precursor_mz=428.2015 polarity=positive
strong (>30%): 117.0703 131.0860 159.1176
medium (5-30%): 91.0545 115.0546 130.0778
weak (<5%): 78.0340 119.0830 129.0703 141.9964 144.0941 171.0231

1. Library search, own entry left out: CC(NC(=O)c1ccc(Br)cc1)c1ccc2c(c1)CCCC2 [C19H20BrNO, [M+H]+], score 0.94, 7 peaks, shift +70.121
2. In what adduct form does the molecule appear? [M+H]+
3. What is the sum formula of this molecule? C23H29N3O3S
4. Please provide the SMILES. CC(NC(=O)C1CCN(S(=O)(=O)c2cccnc2)CC1)c1ccc2c(c1)CCCC2
5. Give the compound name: 1-(pyridine-3-sulfonyl)-N-[1-(5,6,7,8-tetrahydronaphthalen-2-yl)ethyl]piperidine-4-carboxamide
6. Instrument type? Bruker timsTOF Pro 2
7. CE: 60 eV
8. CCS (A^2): 192.6
